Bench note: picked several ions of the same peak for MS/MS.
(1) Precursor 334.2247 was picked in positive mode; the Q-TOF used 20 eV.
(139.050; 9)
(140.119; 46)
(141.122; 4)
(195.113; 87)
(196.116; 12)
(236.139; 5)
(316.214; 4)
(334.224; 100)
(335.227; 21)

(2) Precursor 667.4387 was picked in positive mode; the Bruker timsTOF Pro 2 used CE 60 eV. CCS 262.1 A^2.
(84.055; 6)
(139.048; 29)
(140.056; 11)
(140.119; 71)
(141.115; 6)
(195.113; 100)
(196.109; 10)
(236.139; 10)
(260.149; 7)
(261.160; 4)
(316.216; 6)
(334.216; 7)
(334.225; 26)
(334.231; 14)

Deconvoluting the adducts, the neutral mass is 333.2174 from 334.2247 as [M+H]+, 333.2157 from 667.4387 as [2M+H]+.
{"formula": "C17H27N5O2", "fragments": "from the [M+H]+ precursor, 316.214 C17H26N5O+, 195.113 C10H15N2O2+, 140.119 C7H14N3+, 139.050 C6H7N2O2+", "smiles": "CC(C)(C)c1cc(NC(=O)CCCc2nc(C(C)(C)C)no2)[nH]n1", "name": "4-(3-tert-butyl-1,2,4-oxadiazol-5-yl)-N-(3-tert-butyl-1H-pyrazol-5-yl)butanamide"}
